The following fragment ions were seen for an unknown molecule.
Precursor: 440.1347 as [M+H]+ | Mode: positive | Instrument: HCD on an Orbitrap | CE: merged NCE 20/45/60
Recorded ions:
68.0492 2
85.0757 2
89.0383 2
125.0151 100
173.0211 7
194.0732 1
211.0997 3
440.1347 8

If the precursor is [M+H]+, then M = 440.1347 - 1.0073 = 439.1274 Da.
Accurate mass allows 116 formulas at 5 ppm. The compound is C21H21ClF3N3O2 (0.0 ppm, 11 rings plus double bonds).
With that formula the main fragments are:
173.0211 C8H4F3O+, loss of C13H18ClN3O
125.0151 C7H6Cl+, loss of C14H16F3N3O2; chlorobenzyl
Portions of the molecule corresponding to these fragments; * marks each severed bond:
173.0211 *C(=O)c1cccc(C(F)(F)F)c1
125.0151 *Cc1ccc(Cl)cc1
Confirmed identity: CCR2 antagonist 4, C21H21ClF3N3O2, O=C(CNC(=O)c1cccc(C(F)(F)F)c1)NC1CCN(Cc2ccc(Cl)cc2)C1
